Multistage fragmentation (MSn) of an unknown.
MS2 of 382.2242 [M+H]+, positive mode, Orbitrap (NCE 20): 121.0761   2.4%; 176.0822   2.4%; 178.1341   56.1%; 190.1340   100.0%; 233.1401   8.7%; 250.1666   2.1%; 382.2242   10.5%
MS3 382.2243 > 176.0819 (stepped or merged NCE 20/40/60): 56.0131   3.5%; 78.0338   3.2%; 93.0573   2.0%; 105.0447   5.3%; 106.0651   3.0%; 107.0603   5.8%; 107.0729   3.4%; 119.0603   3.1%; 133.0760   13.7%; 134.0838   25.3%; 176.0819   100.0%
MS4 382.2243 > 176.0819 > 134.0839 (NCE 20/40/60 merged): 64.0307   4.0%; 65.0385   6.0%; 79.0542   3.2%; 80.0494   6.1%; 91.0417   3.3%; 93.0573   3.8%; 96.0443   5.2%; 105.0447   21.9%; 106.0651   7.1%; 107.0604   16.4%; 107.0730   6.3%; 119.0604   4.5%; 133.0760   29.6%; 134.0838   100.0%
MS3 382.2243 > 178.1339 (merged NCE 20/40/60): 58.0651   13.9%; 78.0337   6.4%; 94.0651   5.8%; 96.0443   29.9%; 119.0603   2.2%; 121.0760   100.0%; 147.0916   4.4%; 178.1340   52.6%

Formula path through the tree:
C21H28N5O2+ -(C12H18N2O)-> C9H10N3O+ -(CNO)-> C8H10N2+
C21H28N5O2+ -(C11H12N2O2)-> C10H16N3+
Question: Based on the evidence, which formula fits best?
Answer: C21H27N5O2
Question: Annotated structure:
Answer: CN1CCN(c2ccc(CNC(=O)NC3c4ccccc4CC3O)cn2)CC1
